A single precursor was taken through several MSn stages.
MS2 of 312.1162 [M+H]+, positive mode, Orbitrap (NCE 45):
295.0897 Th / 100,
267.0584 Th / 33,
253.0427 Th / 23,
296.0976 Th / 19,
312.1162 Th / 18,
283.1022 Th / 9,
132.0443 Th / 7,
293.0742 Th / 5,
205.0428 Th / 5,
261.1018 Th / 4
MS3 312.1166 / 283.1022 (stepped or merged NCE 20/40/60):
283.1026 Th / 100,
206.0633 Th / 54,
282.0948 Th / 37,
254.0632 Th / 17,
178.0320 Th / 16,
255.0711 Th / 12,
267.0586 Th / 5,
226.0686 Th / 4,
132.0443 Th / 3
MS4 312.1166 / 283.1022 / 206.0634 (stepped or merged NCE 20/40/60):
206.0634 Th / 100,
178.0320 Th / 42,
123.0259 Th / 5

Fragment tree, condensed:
C17H18N3OS+, minus HN2 gives C17H17NOS+
Q: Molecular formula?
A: C17H17N3OS
Q: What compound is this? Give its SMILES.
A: Nn1c(Cc2ccccc2)nc2sc3c(c2c1=O)CCCC3
